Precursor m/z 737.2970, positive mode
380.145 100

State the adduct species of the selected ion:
[2M+Na]+
Composition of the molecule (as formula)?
C18H22F3NO3
MS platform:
Bruker timsTOF Pro 2
CE:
40 eV
CCS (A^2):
265.4
